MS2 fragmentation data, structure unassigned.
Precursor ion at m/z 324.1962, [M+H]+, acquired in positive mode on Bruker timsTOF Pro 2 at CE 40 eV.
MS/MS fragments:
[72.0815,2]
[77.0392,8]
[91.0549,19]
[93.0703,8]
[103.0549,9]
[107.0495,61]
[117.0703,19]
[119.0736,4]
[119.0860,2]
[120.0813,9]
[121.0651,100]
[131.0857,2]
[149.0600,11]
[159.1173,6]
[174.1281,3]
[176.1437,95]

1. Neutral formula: C21H25NO2
2. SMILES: CC1(C)CN(C(=O)CCc2cccc(O)c2)CC1c1ccccc1
3. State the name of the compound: 1-(3,3-dimethyl-4-phenylpyrrolidin-1-yl)-3-(3-hydroxyphenyl)propan-1-one
